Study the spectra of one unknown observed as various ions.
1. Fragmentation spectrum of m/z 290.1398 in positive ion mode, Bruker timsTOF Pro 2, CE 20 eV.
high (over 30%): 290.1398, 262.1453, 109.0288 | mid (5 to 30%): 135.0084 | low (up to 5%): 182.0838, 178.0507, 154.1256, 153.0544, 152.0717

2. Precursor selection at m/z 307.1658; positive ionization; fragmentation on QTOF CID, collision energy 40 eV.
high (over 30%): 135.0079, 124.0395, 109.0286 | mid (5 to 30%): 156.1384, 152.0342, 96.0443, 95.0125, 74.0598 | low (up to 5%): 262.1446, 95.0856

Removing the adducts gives 306.1591 from 290.1398 as [M+H-NH3]+, 306.1585 from 307.1658 as [M+H]+.
formula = C16H22N2O4
fragments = from the [M+H-NH3]+ precursor, 262.1453 C15H20NO3+, 182.0838 C9H12NO3+, 135.0084 C7H3O3+, 109.0288 C6H5O2+
smiles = NC(=O)Cc1occc1C(=O)N1CCOCC(C2CCC2)C1
name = 2-[3-(6-cyclobutyl-1,4-oxazepane-4-carbonyl)furan-2-yl]acetamide
